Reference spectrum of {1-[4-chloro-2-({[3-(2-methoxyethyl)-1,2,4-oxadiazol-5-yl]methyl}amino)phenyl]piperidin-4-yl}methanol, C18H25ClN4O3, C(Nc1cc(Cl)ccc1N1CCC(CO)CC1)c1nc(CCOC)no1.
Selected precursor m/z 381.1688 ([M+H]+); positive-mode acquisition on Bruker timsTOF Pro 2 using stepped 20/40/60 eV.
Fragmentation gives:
153.023:12[C7H6ClN2+] 154.030:4 155.038:4[C7H8ClN2+] 167.038:11[C8H8ClN2+] 179.039:5[C9H8ClN2+] 193.054:5[C10H10ClN2+] 207.069:10[C11H12ClN2+] 235.100:4[C13H16ClN2+] 237.080:12[C12H14ClN2O+] 251.096:16[C13H16ClN2O+] 253.111:90[C13H18ClN2O+] 381.169:100[C18H26ClN4O3+]
CCS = 185.6
